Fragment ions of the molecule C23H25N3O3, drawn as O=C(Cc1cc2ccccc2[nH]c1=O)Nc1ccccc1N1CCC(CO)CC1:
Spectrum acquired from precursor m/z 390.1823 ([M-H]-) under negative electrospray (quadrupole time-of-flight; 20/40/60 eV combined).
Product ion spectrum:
M/Z | height | ion
:-: | :-: | :-:
130.066 | 4 | C9H8N-
156.045 | 3 | C10H6NO-
157.054 | 3 | C10H7NO-
158.061 | 70 | C10H8NO-
184.041 | 39 | C11H6NO2-
390.183 | 100 | C23H24N3O3-
CCS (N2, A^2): 188.9
